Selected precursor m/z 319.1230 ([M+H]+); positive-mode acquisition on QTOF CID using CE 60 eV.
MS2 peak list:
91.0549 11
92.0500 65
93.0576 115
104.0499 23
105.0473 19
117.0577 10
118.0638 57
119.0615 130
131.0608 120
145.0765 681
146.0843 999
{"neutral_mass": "318.1150", "precursor_ion": "C15H19N4O2S+", "fragments": "146.0843 C9H10N2+; 145.0765 C9H9N2+; 119.0615 C7H7N2+", "formula": "C15H18N4O2S", "rdbe": "9", "groups": "pyridine; imidazole", "name": "3-[({8-methylimidazo[1,2-a]pyridin-2-yl}methanesulfinyl)methyl]-5-(propan-2-yl)-1,2,4-oxadiazole", "smiles": "Cc1cccn2cc(CS(=O)Cc3noc(C(C)C)n3)nc12"}
